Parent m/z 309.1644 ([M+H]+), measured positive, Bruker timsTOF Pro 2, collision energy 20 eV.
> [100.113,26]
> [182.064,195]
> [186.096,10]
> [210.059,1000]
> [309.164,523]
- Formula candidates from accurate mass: C24H20 (+2.0 ppm), C14H18F2N6 (+3.3 ppm), C16H24N2O2S (+4.1 ppm), C14H26FO4P (+6.0 ppm), C21H24S (-8.9 ppm); 28 CHNOPSFCl formulas within 10 ppm
- Predicted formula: C16H24N2O2S
- Assigned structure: CC1CCN(C(=O)CSCc2noc3c2CCCC3)CC1
